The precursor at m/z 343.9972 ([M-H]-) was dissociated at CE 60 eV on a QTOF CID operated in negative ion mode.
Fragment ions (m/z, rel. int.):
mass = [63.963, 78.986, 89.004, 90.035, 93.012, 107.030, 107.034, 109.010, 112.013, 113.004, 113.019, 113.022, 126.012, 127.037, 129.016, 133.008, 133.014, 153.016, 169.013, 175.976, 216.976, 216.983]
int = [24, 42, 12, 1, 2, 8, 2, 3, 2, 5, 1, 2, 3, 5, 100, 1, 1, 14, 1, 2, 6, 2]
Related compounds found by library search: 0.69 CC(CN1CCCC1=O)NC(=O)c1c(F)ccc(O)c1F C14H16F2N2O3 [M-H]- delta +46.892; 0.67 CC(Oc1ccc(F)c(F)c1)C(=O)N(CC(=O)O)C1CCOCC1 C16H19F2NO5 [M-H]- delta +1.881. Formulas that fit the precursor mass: C14H10ClF2NO3S (+2.0 ppm), C8H11ClF2N5O2PS (+5.0 ppm), C11H6ClF2N5O4 (-9.2 ppm); 116 CHNOPSFCl formulas within 10 ppm. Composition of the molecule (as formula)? C14H10ClF2NO3S. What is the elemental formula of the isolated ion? C14H9ClF2NO3S-. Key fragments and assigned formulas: 126.012 C6H5ClN-, 113.004 C8HO-, 78.986 CH3O2S-, 63.963 O2S-. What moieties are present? amide, sulfone, benzene ring, aryl fluoride, aryl chloride. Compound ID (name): N-(3-chlorophenyl)-2-(3,4-difluorobenzenesulfonyl)acetamide. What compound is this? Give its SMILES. O=C(CS(=O)(=O)c1ccc(F)c(F)c1)Nc1cccc(Cl)c1.
